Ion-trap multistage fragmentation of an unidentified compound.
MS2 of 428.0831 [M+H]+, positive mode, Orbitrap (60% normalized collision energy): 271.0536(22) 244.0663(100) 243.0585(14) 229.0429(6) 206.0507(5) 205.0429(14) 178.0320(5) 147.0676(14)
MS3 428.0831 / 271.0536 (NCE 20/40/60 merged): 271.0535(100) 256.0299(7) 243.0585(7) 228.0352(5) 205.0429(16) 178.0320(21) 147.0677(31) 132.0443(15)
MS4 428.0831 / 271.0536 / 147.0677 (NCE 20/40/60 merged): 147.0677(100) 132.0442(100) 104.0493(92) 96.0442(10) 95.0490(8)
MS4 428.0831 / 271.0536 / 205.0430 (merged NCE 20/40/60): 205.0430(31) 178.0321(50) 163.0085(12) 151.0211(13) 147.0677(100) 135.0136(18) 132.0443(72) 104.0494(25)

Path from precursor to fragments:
C21H19ClN3O3S+, minus C7H8ClNO gives C14H11N2O2S+, minus C5H2NOS gives C9H9NO+
Formula: C21H18ClN3O3S
Smiles: c1cc(OC)ccc1-c1cn2c(CC(=O)Nc3ccc(OC)c(Cl)c3)csc2n1
